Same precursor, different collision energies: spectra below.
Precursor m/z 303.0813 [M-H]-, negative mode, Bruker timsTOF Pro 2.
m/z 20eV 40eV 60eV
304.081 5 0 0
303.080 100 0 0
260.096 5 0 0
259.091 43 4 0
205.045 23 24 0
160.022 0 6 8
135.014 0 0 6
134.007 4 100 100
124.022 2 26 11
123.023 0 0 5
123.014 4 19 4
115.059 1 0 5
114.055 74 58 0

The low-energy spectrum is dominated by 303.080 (C15H15N2O3S-), the high-energy spectrum by 134.007 (C7H4NS-).
Which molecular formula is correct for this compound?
C15H16N2O3S
What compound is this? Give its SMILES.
O=C(O)C1CCN(C(=O)CCc2nc3ccccc3s2)C1
